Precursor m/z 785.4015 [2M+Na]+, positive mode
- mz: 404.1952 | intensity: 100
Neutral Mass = 381.2052
Formula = C22H27N3O3
Fragments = 404.1952 C22H27N3NaO3+
Rdbe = 11
Instrument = Bruker timsTOF Pro 2
Collision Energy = 20 eV
Ccs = 283.2
